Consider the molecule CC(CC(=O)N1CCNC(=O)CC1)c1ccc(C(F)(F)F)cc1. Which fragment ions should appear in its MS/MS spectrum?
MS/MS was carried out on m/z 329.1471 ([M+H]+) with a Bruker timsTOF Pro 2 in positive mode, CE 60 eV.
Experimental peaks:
mass=83.031, height=9 / mass=86.059, height=8 / mass=97.076, height=14 / mass=98.061, height=30 / mass=104.063, height=16 / mass=109.046, height=8 / mass=115.054, height=9 / mass=116.061, height=14 / mass=117.071, height=10 / mass=123.061, height=10 / mass=133.045, height=100 / mass=147.060, height=13 / mass=151.037, height=9 / mass=153.052, height=64 / mass=159.042, height=37 / mass=159.049, height=9 / mass=164.046, height=10 / mass=167.067, height=35 / mass=173.058, height=23
